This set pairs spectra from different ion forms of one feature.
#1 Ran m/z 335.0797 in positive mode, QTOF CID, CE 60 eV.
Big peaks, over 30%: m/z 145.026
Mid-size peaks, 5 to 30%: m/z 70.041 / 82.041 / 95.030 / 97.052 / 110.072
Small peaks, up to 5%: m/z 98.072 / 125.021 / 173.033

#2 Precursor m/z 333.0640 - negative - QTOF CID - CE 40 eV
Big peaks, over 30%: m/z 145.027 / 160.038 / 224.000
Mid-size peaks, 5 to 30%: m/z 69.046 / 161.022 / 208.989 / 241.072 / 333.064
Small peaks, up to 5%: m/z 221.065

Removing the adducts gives 334.0724 from 335.0797 as [M+H]+; 334.0713 from 333.0640 as [M-H]-.
1. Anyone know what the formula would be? C12H13F3N4O2S
2. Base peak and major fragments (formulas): from the [M-H]- precursor, 224.000 C7H5F3NO2S-; 208.989 C7H4F3O2S-; 145.027 C7H4F3-
3. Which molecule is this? N-[(4-ethyl-4H-1,2,4-triazol-3-yl)methyl]-4-(trifluoromethyl)benzene-1-sulfonamide
4. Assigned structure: CCn1cnnc1CNS(=O)(=O)c1ccc(C(F)(F)F)cc1
